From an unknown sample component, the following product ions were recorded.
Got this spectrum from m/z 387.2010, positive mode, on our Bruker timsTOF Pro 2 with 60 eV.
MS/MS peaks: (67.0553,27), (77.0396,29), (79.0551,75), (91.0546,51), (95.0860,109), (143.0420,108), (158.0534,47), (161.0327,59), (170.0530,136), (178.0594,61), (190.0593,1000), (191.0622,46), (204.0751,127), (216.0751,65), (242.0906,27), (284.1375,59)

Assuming [M+H]+, what neutral mass results? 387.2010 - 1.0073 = 386.1937 Da.
78 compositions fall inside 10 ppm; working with C18H25F3N4O2 (+2.0 ppm; RDBE 7).
Fragment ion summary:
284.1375 C14H17F3N3+, loss of C4H9NO2
216.0751 C9H9F3N3+, loss of C9H17NO2
204.0751 C8H9F3N3+, loss of C10H17NO2
190.0593 C7H7F3N3+, loss of C11H19NO2
178.0594 C6H7F3N3+, loss of C12H19NO2
170.0530 C7H6F2N3+, loss of C11H20FNO2
161.0327 C6H4F3N2+, loss of C12H22N2O2
143.0420 C6H5F2N2+, loss of C12H21FN2O2
95.0860 C7H11+, loss of C11H15F3N4O2
Fragmentation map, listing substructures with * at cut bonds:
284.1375 *C1CCC2CN(c3nc(C)cc(C(F)(F)F)n3)CC2C1
204.0751 *CN(C*)c1nc(C)cc(C(F)(F)F)n1
178.0594 *N(*)c1nc(C)cc(C(F)(F)F)n1
161.0327 *c1nc(C)cc(C(F)(F)F)n1
Hence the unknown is COCCC(=O)NC1CCC2CN(c3nc(C)cc(C(F)(F)F)n3)CC2C1, corresponding to C18H25F3N4O2.
